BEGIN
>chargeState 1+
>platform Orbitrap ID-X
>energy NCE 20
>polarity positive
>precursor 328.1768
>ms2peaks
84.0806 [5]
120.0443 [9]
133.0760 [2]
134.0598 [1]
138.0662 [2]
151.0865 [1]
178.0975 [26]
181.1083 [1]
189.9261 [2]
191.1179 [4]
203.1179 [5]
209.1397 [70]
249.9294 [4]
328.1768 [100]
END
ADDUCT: [M+H]+
FORMULA: C17H21N5O2
SMILES: c1ncccc1CC(=O)N(C)C1CCN(c2nccnc2OC)C1
